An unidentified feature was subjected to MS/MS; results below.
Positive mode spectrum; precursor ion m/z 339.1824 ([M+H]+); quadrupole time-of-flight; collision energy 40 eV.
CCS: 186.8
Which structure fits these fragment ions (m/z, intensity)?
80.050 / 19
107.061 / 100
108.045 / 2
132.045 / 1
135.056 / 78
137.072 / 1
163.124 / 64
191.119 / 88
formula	C19H22N4O2
smiles	n1c(CNC(=O)c2cnn(CC(C)C)c2C2CC2)oc2ccccc12
